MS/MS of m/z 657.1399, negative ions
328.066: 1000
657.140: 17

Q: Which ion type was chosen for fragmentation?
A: [2M-H]-
Q: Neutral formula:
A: C14H16FNO5S
Q: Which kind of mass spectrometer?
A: Bruker timsTOF Pro 2
Q: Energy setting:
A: 20 eV
Q: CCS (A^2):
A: 229.5
